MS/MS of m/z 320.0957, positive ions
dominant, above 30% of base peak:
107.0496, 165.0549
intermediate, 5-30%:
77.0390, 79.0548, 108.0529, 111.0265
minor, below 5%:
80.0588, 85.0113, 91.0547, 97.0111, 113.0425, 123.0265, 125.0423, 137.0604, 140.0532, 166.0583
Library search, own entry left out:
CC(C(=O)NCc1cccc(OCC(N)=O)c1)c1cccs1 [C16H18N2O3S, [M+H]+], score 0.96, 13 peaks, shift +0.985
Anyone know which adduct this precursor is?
[M+H]+
Which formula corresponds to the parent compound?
C16H17NO4S
Which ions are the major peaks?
165.0549 C9H9O3+, 113.0425 C6H9S+, 111.0265 C6H7S+, 107.0496 C7H7O+, 91.0547 C7H7+, 85.0113 C4H5S+, 79.0548 C6H7+, 77.0390 C6H5+
Structure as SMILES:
c1ccsc1C(C)C(=O)NCc1cccc(OCC(=O)O)c1
Instrument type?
Bruker timsTOF Pro 2
Energy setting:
40 eV
CCS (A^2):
173.8
